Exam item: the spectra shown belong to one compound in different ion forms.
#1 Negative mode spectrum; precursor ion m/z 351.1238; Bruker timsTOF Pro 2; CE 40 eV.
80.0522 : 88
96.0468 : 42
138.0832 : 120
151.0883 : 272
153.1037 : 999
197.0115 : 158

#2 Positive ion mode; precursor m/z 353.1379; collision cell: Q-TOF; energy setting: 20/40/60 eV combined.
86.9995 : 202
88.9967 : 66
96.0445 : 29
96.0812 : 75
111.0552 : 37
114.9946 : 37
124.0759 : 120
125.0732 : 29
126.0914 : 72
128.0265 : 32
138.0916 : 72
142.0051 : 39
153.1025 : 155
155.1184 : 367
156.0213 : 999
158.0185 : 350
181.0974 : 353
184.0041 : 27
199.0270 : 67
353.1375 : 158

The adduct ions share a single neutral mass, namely 352.1311 from 351.1238 as [M-H]-; 352.1306 from 353.1379 as [M+H]+.
- Formula: C16H21ClN4O3
- Fragment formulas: from the [M+H]+ precursor, 181.0974 C9H13N2O2+; 156.0213 C7H7ClNO+; 155.1184 C8H15N2O+; 153.1025 C8H13N2O+; 124.0759 C7H10NO+
- Molecular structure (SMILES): COc1ncc(CNC(=O)N2CCCC3C(=O)N(C)CC32)cc1Cl
